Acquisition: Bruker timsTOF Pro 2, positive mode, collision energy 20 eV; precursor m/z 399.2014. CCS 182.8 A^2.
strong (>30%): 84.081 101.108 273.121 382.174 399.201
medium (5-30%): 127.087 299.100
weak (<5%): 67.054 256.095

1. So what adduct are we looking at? [M+H]+
2. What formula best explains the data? C19H25F3N4O2
3. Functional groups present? amide, primary amine, urea, benzene ring, piperidine, trifluoromethyl
4. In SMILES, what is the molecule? NC(CNC(=O)NC1CCN(C(=O)c2ccccc2C(F)(F)F)CC1)C1CC1
